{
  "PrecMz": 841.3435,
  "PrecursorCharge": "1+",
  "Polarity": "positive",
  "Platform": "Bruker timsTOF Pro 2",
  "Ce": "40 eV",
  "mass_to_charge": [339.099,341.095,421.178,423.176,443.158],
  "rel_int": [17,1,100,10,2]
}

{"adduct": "[2M+H]+", "formula": "C19H27F3N2O3S"}
